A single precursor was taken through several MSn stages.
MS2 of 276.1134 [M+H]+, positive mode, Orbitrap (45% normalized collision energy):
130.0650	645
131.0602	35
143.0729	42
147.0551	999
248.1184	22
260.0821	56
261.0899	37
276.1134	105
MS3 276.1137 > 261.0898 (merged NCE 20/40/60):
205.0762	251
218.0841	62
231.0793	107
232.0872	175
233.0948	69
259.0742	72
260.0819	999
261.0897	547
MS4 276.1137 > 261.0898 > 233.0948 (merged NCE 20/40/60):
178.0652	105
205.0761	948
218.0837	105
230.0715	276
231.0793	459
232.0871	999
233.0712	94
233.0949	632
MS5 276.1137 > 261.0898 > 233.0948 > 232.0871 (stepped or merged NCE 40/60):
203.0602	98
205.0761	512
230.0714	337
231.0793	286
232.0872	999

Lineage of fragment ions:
C17H14N3O+ -(CH3)-> C16H11N3O+ -(CO)-> C15H11N3+ -(H)-> C15H10N3+
Predicted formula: C17H13N3O. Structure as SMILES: Cn1cc(C=C2C(=O)Nc3cccnc32)c2ccccc21.
